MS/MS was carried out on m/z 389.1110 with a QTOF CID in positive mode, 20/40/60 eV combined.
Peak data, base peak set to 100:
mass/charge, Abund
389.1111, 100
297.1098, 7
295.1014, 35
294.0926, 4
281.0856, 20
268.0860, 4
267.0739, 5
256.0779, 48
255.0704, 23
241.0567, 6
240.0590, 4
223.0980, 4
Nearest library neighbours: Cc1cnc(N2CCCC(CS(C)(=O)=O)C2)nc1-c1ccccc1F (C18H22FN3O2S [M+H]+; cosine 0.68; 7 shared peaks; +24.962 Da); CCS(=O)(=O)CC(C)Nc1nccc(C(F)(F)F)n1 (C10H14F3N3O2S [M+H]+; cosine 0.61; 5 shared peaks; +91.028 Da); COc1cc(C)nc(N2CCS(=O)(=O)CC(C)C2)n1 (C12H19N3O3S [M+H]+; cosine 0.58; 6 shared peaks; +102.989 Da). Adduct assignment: [M+H]+. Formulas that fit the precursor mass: C18H20N4O2S2 (+2.5 ppm), C16H22FN2O4PS (+3.9 ppm), C11H20F3N6O2PS (-5.4 ppm), C16H21ClF4O4 (-7.0 ppm), C16H11F3N8O (+7.6 ppm); 172 CHNOPSFCl formulas within 10 ppm. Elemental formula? C18H20N4O2S2. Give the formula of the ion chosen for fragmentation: C18H21N4O2S2+. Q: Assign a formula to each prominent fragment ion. 295.1014 C16H15N4S+, 281.0856 C15H13N4S+, 255.0704 C13H11N4S+, 240.0590 C13H10N3S+. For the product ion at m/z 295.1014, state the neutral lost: C2H6O2S. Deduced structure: CCS(=O)(=O)C1CN(c2nc(-c3cccnc3)nc3sc(C)c(C)c23)C1. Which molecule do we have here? 3-{4-[3-(ethanesulfonyl)azetidin-1-yl]-5,6-dimethylthieno[2,3-d]pyrimidin-2-yl}pyridine.
